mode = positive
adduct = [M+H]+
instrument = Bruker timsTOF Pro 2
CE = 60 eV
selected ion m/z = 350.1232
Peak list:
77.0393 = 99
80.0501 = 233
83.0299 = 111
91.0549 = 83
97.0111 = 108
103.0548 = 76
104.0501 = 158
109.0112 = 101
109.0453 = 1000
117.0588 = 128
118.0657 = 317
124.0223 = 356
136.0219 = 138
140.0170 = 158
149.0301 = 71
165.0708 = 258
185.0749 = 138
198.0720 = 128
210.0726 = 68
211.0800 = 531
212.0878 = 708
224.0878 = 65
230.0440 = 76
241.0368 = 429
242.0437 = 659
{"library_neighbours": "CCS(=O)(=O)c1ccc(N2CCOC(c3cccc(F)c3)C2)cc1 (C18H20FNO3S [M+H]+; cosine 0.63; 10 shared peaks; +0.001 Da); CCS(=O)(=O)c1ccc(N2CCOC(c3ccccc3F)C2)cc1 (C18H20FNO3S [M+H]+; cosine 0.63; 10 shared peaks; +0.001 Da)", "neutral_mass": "349.1148", "formula": "C18H20FNO3S", "precursor_ion": "C18H21FNO3S+", "smiles": "O=S(=O)(CC)c1ccccc1N1CCOC(c2cccc(F)c2)C1"}
